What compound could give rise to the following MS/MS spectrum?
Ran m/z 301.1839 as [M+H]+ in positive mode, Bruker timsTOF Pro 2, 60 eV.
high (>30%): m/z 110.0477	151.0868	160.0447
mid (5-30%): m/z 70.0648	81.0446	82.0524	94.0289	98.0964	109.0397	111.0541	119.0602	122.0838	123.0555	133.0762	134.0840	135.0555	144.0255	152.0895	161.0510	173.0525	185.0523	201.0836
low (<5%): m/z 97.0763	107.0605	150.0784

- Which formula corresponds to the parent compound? C14H22F2N4O
- Give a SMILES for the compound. N1(C)CCN(C(C)CNc2ccc(OC(F)F)cn2)CC1
- Name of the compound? 5-(difluoromethoxy)-N-[2-(4-methylpiperazin-1-yl)propyl]pyridin-2-amine
